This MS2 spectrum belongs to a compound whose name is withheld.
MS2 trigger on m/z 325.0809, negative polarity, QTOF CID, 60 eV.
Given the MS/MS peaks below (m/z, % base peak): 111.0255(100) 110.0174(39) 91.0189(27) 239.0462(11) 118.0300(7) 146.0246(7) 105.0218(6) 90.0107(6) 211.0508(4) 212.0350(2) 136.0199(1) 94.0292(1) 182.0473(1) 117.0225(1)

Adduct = [M-H]-
Formula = C15H13F3N2O3
Smiles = O=C(NCc1cccc(OCC(F)F)n1)c1ccc(O)cc1F
Name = N-{[6-(2,2-difluoroethoxy)pyridin-2-yl]methyl}-2-fluoro-4-hydroxybenzamide
